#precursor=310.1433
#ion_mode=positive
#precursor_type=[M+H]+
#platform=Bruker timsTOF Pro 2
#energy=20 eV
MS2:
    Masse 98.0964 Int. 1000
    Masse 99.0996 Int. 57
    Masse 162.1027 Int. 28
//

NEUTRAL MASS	309.1356
FORMULA	C14H20ClN5O
FRAGMENTS	98.0964 C6H12N+
SMILES	Cc1nn(Cc2nc(C3CCCCCN3)no2)c(C)c1Cl
